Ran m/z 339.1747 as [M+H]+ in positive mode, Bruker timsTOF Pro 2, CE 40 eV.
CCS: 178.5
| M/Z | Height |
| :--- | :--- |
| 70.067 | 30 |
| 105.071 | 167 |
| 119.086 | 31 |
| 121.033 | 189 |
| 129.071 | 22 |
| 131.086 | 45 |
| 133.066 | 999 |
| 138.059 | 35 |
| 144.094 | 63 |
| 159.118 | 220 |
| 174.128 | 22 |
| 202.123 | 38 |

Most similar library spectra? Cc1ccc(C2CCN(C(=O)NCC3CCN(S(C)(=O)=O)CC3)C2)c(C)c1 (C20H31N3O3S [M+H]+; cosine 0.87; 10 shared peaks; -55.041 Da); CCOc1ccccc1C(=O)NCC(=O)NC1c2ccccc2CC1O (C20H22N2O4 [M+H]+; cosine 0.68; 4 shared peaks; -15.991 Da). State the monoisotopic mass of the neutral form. 338.1664. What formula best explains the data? C17H26N2O3S. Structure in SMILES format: c1(C)cccc(C2CCCN2C(=O)NCCCS(C)(=O)=O)c1C. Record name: 2-(2,3-dimethylphenyl)-N-(3-methanesulfonylpropyl)pyrrolidine-1-carboxamide.
